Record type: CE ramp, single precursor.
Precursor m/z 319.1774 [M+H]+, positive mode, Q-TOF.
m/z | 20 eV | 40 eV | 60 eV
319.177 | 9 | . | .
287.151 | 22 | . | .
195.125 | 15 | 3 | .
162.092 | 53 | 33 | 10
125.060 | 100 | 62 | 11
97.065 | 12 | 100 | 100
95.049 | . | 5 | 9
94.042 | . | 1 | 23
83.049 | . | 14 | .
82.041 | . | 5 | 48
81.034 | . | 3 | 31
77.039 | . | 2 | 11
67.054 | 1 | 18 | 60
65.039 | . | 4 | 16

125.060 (C7H9O2+) dominates at low energy and 97.065 (C6H9O+) at high energy.
- Annotate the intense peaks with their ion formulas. 287.151 C15H19N4O2+, 195.125 C9H15N4O+, 162.092 C10H12NO+, 125.060 C7H9O2+, 97.065 C6H9O+, 94.042 C4H4N3+, 83.049 C5H7O+, 82.041 C3H4N3+
- Give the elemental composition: C16H22N4O3
- Predicted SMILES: COCc1ccc(CN2CCC(n3ccc(NC(C)=O)n3)C2)o1
